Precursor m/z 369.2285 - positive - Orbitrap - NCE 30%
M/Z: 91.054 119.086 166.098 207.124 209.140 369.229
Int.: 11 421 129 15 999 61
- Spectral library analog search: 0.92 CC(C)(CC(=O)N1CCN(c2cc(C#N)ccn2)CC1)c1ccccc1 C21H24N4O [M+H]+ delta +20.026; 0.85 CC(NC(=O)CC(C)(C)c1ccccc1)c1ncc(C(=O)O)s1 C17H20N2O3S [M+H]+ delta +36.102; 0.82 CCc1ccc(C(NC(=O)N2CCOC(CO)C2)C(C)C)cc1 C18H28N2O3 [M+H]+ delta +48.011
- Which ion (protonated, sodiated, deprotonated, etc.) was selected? [M+H]+
- Which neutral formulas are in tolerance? C21H28N4O2 (0.0 ppm), C13H30ClFN8O (-0.8 ppm), C18H34F2O3S (+4.2 ppm); 21 CHNOPSFCl formulas within 5 ppm
- Which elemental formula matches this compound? C21H28N4O2
- Assign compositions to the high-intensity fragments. 209.140 C10H17N4O+, 166.098 C8H12N3O+, 119.086 C9H11+
- Molecular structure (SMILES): COc1cc(C)nc(N2CCN(C(=O)CC(C)(C)c3ccccc3)CC2)n1
